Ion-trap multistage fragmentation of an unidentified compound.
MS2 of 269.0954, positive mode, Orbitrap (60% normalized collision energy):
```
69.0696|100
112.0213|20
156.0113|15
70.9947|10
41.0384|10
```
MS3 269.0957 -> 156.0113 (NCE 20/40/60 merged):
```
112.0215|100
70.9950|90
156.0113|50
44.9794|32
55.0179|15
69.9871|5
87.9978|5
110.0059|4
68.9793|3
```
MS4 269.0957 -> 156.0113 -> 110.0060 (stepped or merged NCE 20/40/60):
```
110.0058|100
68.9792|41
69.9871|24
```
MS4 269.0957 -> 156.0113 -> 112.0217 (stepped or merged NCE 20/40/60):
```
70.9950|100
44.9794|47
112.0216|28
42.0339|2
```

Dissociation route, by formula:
C12H17N2O3S+ -(C6H11NO)-> C6H6NO2S+ -(CH2O2)-> C5H4NS+
C12H17N2O3S+ -(C6H11NO)-> C6H6NO2S+ -(CO2)-> C5H6NS+
adduct: [M+H]+
formula: C12H16N2O3S
smiles: O=C(O)Cc1csc(CNC(=O)C2CCCC2)n1
